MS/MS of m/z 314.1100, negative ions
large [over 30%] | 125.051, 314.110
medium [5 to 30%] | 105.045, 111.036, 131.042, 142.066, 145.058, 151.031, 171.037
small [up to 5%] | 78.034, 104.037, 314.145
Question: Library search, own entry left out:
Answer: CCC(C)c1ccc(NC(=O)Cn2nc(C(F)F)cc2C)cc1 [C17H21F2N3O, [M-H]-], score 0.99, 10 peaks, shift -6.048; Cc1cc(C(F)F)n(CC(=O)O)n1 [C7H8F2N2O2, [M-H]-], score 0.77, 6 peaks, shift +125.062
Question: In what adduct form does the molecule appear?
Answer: [M-H]-
Question: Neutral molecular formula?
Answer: C17H15F2N3O
Question: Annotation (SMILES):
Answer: Cc1cc(C(F)F)nn1CC(=O)Nc1cccc2ccccc12
Question: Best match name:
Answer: 2-[3-(difluoromethyl)-5-methyl-1H-pyrazol-1-yl]-N-(1-naphthyl)acetamide
Question: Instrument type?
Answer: Orbitrap ID-X
Question: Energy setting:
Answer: merged NCE 20/45/60
